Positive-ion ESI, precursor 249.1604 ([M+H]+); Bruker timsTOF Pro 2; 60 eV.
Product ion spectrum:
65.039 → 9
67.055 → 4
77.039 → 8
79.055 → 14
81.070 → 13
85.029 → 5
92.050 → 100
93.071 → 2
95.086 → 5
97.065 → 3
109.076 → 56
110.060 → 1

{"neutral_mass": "248.1525", "formula": "C14H20N2O2", "rdbe": "6", "groups": "amide; pyridine", "smiles": "Cc1ccnc(NC(=O)CCC2CCCCO2)c1"}
